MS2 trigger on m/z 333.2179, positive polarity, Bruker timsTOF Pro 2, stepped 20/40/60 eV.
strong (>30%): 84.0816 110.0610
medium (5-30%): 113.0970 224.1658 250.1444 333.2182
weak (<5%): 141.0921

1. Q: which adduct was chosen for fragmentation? [M+H]+
2. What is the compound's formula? C19H28N2O3
3. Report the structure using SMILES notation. n1ccc(OC2CCN(C(=O)C3CCCOC3CC)CC2)c(C)c1
